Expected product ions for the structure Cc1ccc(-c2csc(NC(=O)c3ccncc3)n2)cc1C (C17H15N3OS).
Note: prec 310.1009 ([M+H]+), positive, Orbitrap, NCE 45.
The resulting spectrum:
78.034:5[C5H4N+] 79.042:10[C5H5N+] 80.049:100[C5H6N+] 106.029:17[C6H4NO+] 204.072:3[C11H12N2S+] 231.059:17[C12H11N2OS+] 255.095:3 267.095:8 282.106:16[C16H16N3S+] 292.091:5[C17H14N3S+] 310.101:16[C17H16N3OS+]
